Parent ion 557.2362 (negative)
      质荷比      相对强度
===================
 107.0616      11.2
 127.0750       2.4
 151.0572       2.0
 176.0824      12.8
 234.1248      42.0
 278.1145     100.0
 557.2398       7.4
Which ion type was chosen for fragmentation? [2M-H]-. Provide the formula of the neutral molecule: C13H17N3O4. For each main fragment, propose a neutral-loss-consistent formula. 278.1145 C13H16N3O4-, 234.1248 C12H16N3O2-, 176.0824 C9H10N3O-, 107.0616 C6H7N2-. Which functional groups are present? carboxylic acid; amide; morpholine; pyrimidine. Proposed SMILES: Cc1ncc(C(=O)N2CCOCC2CC(=O)O)c(C)n1. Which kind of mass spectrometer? Bruker timsTOF Pro 2. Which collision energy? stepped 20/40/60 eV. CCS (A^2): 220.6.
